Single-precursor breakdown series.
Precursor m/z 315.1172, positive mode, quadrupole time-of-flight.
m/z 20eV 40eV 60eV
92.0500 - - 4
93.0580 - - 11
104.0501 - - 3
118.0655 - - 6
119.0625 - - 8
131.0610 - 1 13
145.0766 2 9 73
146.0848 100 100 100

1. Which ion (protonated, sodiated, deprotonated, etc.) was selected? [M+H]+
2. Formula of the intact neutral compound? C17H18N2O2S
3. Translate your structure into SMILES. COCc1ccc(S(=O)Cc2cn3cccc(C)c3n2)cc1
